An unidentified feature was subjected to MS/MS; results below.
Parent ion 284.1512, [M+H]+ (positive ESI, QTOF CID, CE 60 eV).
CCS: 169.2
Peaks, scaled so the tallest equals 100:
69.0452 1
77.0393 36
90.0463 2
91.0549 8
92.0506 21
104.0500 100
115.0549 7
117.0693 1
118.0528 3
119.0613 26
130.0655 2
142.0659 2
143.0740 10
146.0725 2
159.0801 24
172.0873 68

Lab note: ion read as [M+H]+, so M = 284.1512 - 1.0073 = 283.1439 Da.
10 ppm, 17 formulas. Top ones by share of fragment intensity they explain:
C12H18FN5O2 -1.9 ppm, 77%
C15H17N5O +2.2 ppm, 100%
C13H22N3O2P -3.7 ppm, 77%
C12H21N5OS -9.7 ppm, 77%
Since C15H17N5O explains more fragment intensity than any rival, it was chosen (+2.2 ppm, RDBE 10).
Which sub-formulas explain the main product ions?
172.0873 C10H10N3+, loss of C5H8N2O
119.0613 C7H7N2+, loss of C8H11N3O
92.0506 C6H6N+, loss of C9H12N4O
77.0393 C6H5+, loss of C9H13N5O; phenyl
Observed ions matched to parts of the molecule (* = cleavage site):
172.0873 *CCc1nc(-c2ccccc2)n[nH]1
77.0393 *c1ccccc1
With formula C15H17N5O, the structure that explains the spectrum is CC(C)(C#N)C(=O)NCCc1nc(-c2ccccc2)n[nH]1.
